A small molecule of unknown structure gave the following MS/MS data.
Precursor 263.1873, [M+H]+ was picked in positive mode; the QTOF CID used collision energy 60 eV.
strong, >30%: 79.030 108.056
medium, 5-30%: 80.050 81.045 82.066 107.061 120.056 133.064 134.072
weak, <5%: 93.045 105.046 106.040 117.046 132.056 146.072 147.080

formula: C14H22N4O
rdbe: 6
smiles: CC1CN(C2CCN(c3cnccn3)CC2)CCO1
